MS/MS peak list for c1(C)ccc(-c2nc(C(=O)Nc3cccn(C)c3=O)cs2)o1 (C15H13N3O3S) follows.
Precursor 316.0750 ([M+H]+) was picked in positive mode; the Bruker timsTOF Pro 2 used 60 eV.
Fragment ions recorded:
tall | 120.0451
medium | 107.0375,147.0562
short | 92.0505,106.0298,119.0612,164.0176,176.0049
CCS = 172.2
